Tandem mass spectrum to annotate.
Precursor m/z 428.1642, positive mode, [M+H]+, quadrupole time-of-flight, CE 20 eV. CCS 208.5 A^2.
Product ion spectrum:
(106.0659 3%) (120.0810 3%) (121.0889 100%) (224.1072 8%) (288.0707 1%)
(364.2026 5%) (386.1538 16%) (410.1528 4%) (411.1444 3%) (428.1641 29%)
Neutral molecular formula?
C22H25N3O4S
Proposed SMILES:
Cc1ccc(NS(=O)(=O)c2ccc(C(=O)N3C4CCC3CC(=O)NC4)cc2)cc1C
